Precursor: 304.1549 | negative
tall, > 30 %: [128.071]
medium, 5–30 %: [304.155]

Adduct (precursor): [M-H]-
Neutral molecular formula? C17H23NO4
Exercise: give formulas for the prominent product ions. 128.071 C6H10NO2-
Compound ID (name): 1-{2-[2-(propan-2-yloxy)phenyl]acetyl}piperidine-2-carboxylic acid
Structure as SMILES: c1cccc(OC(C)C)c1CC(=O)N1CCCCC1C(=O)O
Instrument: Bruker timsTOF Pro 2
Energy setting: 20 eV
CCS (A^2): 249.8
